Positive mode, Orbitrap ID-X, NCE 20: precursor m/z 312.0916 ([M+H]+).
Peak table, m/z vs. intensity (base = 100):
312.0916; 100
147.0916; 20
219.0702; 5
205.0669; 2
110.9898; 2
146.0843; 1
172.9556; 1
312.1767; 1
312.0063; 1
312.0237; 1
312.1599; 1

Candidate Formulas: C15H13N5OS (+0.8 ppm), C11H18FNO6S (+1.4 ppm), C12H20ClFNO3P (-3.3 ppm); 27 CHNOPSFCl formulas within 5 ppm
Formula: C15H13N5OS
Rdbe: 12
Name: 4-[6-(furan-2-yl)[1,2,4]triazolo[3,4-b][1,3,4]thiadiazol-3-yl]-N,N-dimethylaniline
Smiles: CN(C)c1ccc(-c2nnc3sc(-c4ccco4)nn23)cc1
